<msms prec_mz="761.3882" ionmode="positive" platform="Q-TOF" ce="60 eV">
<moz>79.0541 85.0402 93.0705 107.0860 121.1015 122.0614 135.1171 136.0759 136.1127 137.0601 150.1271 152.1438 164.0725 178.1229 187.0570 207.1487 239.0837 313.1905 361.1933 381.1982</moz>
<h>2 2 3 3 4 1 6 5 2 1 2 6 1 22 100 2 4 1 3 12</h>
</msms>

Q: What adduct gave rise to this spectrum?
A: [2M+H]+
Q: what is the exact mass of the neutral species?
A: 380.1911
Q: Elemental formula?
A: C20H26F2N2O3
Q: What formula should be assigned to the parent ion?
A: C40H53F4N4O6+
Q: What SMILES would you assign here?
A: COc1ccc(CNC(=O)N2CC3(CC=CC3)C2C(C)C)cc1OC(F)F
